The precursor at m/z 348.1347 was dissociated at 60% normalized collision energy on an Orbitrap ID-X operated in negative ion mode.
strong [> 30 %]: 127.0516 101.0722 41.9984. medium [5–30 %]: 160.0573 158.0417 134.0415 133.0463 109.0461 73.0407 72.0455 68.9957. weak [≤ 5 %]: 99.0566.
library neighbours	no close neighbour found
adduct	[M-H]-
neutral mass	349.1413
formula	C15H19F4N3O2
precursor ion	C15H18F4N3O2-
fragments	160.0573 C10H7FN-; 133.0463 C9H6F-; 127.0516 C5H7N2O2-; 109.0461 C7H6F-; 101.0722 C4H9N2O-; 73.0407 C2H5N2O-; 68.9957 CF3-; 41.9984 CNO-
smiles	CCNC(=O)CNC(=O)C(NCC(F)(F)F)c1ccc(F)cc1C
